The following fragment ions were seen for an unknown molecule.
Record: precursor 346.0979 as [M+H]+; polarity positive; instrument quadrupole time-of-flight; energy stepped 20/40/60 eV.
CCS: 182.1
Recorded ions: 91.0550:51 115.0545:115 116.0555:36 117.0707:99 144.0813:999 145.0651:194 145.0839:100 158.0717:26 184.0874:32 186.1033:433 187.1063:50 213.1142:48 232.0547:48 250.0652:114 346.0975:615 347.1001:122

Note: [M+H]+ assumed; M = 346.0979 - 1.0073 = 345.0906 Da.
Mass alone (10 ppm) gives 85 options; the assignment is C15H15N5O3S, error +3.1 ppm, RDBE 11.
What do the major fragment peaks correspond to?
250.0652 C11H12N3O2S+, loss of C4H4N2O
232.0547 C11H10N3OS+, loss of C4H6N2O2
186.1033 C11H12N3+, loss of C4H4N2O3S
184.0874 C11H10N3+, loss of C4H6N2O3S
117.0707 C9H9+, loss of C6H7N5O3S
115.0545 C9H7+, loss of C6H9N5O3S
91.0550 C7H7+, loss of C8H9N5O3S; benzyl/tropylium
Pretty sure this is Cc1nc(CS(=O)(=O)c2nc(-c3ccc4c(c3)CCC4)n[nH]2)no1 - formula checks out as C15H15N5O3S.
